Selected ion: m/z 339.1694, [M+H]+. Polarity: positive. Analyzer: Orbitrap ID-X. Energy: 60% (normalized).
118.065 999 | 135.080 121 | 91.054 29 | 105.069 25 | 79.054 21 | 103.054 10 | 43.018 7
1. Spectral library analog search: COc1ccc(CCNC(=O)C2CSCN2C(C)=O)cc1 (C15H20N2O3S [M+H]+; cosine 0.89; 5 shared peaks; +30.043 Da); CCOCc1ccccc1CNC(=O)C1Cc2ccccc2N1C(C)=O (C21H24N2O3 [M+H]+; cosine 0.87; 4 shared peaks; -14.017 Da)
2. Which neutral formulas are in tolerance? C15H22F4N2O2 (+1.1 ppm), C20H22N2O3 (-2.7 ppm), C12H24ClFN6O2 (-3.6 ppm); 22 CHNOPSFCl formulas within 5 ppm
3. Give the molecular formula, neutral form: C20H22N2O3
4. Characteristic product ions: 91.054 = benzyl/tropylium
5. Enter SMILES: C1c2ccccc2N(C(C)=O)C1C(=O)NCc1cc(C)cc(OC)c1
